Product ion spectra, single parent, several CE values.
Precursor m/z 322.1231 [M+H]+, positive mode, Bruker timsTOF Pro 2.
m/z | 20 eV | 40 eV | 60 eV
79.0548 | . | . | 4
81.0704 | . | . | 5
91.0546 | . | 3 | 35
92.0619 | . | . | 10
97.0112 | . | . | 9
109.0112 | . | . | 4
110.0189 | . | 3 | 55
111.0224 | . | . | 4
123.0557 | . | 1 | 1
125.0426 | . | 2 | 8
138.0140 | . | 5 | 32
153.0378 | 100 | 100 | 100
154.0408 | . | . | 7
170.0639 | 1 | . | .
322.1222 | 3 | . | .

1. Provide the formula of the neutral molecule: C15H19N3O3S
2. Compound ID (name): 5-ethyl-4-methyl-N-[4-(1,2,4-oxadiazol-3-yl)oxan-4-yl]thiophene-2-carboxamide
3. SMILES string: CCc1sc(C(=O)NC2(c3ncon3)CCOCC2)cc1C
